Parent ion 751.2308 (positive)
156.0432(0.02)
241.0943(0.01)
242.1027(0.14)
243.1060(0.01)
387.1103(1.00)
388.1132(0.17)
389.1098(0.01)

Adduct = [2M+Na]+
Formula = C16H20N4O4S
Smiles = C1(C(=O)NCCC)CN(S(=O)(=O)c2cnn(C)c2)c2ccccc2O1
Instrument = Bruker timsTOF Pro 2
Collision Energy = stepped 20/40/60 eV
Ccs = 265.1
